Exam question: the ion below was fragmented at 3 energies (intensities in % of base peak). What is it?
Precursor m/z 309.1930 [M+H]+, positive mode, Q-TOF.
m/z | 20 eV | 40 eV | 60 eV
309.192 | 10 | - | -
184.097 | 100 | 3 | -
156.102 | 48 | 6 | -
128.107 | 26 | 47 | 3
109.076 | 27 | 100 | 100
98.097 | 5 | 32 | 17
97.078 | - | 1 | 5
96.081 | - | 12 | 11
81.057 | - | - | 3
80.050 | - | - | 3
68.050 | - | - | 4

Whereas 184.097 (C9H14NO3+) is the most intense fragment under gentle conditions, 109.076 (C6H9N2+) prevails under harsh ones.
FORMULA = C15H24N4O3
SMILES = C(C(=O)NCc1cc(C)nn1C)N1CCCCC(OC)C1=O
NAME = N-[(1,3-dimethyl-1H-pyrazol-5-yl)methyl]-2-(3-methoxy-2-oxoazepan-1-yl)acetamide
